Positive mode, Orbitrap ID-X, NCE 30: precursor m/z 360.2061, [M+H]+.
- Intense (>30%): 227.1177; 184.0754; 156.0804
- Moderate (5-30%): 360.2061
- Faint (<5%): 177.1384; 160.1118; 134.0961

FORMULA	C23H25N3O
GROUPS	amide; tertiary amine; benzene ring
NAME	2-(1-PHENYL-1H-PYRROL-2-YL)-N-[2-(1,2,3,4-TETRAHYDROISOQUINOLIN-2-YL)ETHYL]ACETAMIDE
SMILES	O=C(Cc1cccn1-c1ccccc1)NCCN1CCc2ccccc2C1
